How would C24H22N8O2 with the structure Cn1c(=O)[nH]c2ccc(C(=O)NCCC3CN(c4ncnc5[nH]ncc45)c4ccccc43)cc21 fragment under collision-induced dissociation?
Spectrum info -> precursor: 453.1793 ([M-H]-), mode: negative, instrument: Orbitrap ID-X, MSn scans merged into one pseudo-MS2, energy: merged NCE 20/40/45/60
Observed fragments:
41.998 242
65.014 138
90.010 105
92.025 117
117.021 116
132.033 761
147.056 977
190.062 313
216.078 113
262.110 999
279.136 206
453.179 410
